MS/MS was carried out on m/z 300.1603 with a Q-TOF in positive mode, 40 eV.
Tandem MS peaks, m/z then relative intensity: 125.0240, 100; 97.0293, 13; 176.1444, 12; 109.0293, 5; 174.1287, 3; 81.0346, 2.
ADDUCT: [M+H]+
FRAGMENTS: 176.1444 C12H18N+; 125.0240 C6H5O3+; 97.0293 C5H5O2+
FORMULA: C18H21NO3
RDBE: 9
GROUPS: carboxylic acid; tertiary amine; benzene ring; piperidine; furan
SMILES: O=C(O)c1ccoc1CN1CCC(Cc2ccccc2)CC1
